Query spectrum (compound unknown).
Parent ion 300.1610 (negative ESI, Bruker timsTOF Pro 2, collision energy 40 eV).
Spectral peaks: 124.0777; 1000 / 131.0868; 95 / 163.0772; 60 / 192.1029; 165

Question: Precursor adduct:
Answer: [M-H]-
Question: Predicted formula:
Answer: C18H23NO3
Question: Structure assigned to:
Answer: 3-[2-(cyclopent-2-en-1-yl)acetamido]-2-[(3-methylphenyl)methyl]propanoic acid
Question: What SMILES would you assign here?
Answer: Cc1cccc(CC(CNC(=O)CC2C=CCC2)C(=O)O)c1
